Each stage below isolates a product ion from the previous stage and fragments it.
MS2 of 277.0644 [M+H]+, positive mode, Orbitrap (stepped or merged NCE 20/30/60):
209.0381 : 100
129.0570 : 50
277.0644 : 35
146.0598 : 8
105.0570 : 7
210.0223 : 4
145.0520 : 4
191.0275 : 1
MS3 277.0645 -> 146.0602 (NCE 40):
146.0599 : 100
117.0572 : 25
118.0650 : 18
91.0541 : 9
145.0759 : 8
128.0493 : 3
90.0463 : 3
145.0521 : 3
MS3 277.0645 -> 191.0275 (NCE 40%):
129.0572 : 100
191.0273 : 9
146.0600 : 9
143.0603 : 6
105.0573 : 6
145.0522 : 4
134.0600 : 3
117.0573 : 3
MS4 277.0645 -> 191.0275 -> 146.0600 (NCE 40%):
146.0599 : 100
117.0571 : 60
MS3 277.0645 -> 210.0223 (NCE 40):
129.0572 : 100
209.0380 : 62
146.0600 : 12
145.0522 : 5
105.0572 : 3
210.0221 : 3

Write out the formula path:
C13H13N2O3S+ -(C4H6O2)-> C9H7N2OS+
1. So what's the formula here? C13H12N2O3S
2. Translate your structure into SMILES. O=C(NS(=O)(=O)c1cccc2ncccc12)C1CC1
